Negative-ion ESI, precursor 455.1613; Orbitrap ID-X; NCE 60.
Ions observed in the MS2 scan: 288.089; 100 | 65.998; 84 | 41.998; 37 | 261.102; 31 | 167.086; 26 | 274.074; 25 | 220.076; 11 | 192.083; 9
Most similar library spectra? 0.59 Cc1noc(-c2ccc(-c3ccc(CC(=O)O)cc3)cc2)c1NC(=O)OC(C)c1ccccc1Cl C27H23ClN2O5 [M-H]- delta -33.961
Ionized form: [M-H]-
Monoisotopic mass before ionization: 456.1685
Which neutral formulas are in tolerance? C27H24N2O5 (+0.1 ppm), C16H26F2N4O9 (+3.9 ppm), C13H31Cl2FN6O6 (+4.3 ppm); 128 CHNOPSFCl formulas within 5 ppm
What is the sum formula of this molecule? C27H24N2O5
2D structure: Cc1noc(-c2ccc(-c3ccc(CC(=O)O)cc3)cc2)c1NC(=O)OC(C)c1ccccc1
